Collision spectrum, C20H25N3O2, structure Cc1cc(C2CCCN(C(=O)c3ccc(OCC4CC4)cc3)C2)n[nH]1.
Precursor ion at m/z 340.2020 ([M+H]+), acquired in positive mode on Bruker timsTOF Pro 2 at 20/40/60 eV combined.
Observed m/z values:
93.034 : 12 C6H5O+ | 121.029 : 100 C7H5O2+ | 175.076 : 33 C11H11O2+ | 192.114 : 2 C10H14N3O+ | 340.203 : 37 C20H26N3O2+
Collision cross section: 190.7
